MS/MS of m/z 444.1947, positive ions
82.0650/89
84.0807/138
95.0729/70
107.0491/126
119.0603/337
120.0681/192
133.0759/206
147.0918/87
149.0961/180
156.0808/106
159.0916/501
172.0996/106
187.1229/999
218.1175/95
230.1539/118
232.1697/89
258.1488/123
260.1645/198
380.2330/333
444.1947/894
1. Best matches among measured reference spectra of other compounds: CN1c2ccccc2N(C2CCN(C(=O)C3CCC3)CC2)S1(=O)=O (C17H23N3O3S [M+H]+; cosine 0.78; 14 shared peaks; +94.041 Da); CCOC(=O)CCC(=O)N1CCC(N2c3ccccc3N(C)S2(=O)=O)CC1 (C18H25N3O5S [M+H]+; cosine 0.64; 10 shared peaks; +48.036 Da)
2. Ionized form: [M+H]+
3. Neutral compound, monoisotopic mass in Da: 443.1879
4. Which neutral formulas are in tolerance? C23H29N3O4S (-1.0 ppm), C14H29N5O11 (+2.4 ppm), C13H24F3N9O5 (+4.9 ppm); 83 CHNOPSFCl formulas within 5 ppm
5. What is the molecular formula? C23H29N3O4S
6. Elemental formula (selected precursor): C23H30N3O4S+
7. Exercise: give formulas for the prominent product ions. 380.2330 C23H30N3O2+; 187.1229 C12H15N2+; 159.0916 C10H11N2+; 133.0759 C8H9N2+; 119.0603 C7H7N2+
8. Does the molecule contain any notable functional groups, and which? amide, aniline nitrogen, sulfonamide, benzene ring, piperidine
9. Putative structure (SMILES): c1cc(C(C)C)ccc1OCC(=O)N1CCC(N2c3ccccc3N(C)S2(=O)=O)CC1
10. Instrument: Orbitrap ID-X
11. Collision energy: merged NCE 20/30/60
